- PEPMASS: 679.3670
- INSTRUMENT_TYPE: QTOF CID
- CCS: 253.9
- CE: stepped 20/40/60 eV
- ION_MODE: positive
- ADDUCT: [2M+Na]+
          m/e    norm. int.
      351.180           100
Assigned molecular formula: C18H24N4O2. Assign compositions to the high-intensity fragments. 351.180 C18H24N4NaO2+.
